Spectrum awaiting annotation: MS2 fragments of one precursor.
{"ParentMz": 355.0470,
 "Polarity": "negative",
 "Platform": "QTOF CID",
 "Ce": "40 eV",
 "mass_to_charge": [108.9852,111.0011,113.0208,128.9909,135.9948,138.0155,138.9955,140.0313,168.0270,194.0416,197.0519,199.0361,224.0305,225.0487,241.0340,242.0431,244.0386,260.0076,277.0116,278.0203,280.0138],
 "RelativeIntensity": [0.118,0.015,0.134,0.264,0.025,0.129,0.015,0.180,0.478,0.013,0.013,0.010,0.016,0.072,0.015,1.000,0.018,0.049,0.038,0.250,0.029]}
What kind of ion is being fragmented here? [M-H]-
What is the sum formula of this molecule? C16H12ClF3N2O2
Inferred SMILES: CNC(=O)C(NC(=O)c1ccc(Cl)cc1F)c1ccc(F)c(F)c1
